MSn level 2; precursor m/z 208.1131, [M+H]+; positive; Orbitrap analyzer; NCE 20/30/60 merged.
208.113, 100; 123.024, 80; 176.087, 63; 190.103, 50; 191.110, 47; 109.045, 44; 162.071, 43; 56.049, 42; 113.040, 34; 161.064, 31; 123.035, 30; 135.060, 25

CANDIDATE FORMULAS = C12H14FNO (-0.6 ppm), C15H13N (+4.9 ppm)
FORMULA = C12H14FNO
DIAGNOSTIC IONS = 109.045 = fluorobenzyl
SMILES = c1cc(F)ccc1C=C(C)C(CC)=NO
